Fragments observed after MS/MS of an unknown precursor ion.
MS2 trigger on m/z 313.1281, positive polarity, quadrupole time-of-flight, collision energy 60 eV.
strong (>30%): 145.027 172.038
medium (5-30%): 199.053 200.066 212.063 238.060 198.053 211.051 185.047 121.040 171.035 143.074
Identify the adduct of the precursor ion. [M+H]+
Which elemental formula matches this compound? C14H15F3N4O
Structure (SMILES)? CCc1c(NC(=O)NC)cnn1-c1cccc(C(F)(F)F)c1
